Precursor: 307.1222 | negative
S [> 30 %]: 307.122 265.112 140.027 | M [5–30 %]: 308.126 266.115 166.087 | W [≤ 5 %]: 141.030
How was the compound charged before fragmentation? [M-H]-
Which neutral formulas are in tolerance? C16H21ClN2O2 (+1.0 ppm), C8H19F3N4O5 (-4.1 ppm), C13H21FO7 (+7.6 ppm); 37 CHNOPSFCl formulas within 10 ppm
Give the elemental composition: C16H21ClN2O2
Precursor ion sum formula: C16H20ClN2O2-
What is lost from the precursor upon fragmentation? C2H2O (ketene) to 265.112
Structure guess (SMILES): CC(=O)NC(C(=O)Nc1ccc(C)c(Cl)c1)C1CCCC1
Instrument: Bruker timsTOF Pro 2
Collision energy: 20/40/60 eV combined
Collision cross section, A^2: 178.5
